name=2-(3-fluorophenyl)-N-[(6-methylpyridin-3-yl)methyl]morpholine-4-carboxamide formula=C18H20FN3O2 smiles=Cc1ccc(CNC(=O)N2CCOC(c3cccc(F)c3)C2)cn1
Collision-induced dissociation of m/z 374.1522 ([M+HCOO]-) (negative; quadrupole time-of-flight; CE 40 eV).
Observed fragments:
95.0287 ... 7 C6H4F-
124.0346 ... 7
125.0399 ... 18
137.0412 ... 38 C8H6FO-
150.0724 ... 100 C9H9FN-
160.0580 ... 7 C10H7FN-
180.0842 ... 48 C10H11FNO-
328.1420 ... 25
Ion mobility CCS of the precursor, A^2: 192.1
